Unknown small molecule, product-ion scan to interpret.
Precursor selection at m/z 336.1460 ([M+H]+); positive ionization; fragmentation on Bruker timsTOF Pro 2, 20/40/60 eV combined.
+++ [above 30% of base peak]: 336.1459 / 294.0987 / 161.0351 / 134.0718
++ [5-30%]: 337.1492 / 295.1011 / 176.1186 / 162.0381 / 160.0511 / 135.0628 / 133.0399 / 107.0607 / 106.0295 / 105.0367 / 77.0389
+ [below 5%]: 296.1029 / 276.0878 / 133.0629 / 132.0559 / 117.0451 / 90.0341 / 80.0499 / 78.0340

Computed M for [M+H]+: 336.1460 - 1.0073 = 335.1387
Accurate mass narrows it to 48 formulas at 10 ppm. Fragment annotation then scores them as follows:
C13H20F3N5S -1.3 ppm, 72%
C18H17N5O2 +1.5 ppm, 79%
C15H21N5O2S -8.6 ppm, 77%
Best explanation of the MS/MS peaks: C18H17N5O2 (+1.5 ppm, RDBE 13).
Candidate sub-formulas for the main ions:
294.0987 C15H12N5O2+, loss of propene (C3H6)
176.1186 C10H14N3+, loss of C8H4N2O2
161.0351 C8H5N2O2+, loss of C10H13N3
160.0511 C8H6N3O+, loss of C10H12N2O
134.0718 C7H8N3+, loss of C11H10N2O2
107.0607 C6H7N2+, loss of C12H11N3O2
77.0389 C6H5+, loss of C12H13N5O2; phenyl
Structural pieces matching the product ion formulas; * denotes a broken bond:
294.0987 *n1cc2ccc(NC(=O)c3cc(-c4ccco4)[nH]n3)cc2n1
176.1186 *Nc1ccc2cn(C(C)C)nc2c1
161.0351 *C(=O)c1cc(-c2ccco2)[nH]n1
160.0511 *C(=O)Nc1ccc2cn(*)nc2c1
Formula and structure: C18H17N5O2; CC(C)n1cc2ccc(NC(=O)c3cc(-c4ccco4)[nH]n3)cc2n1
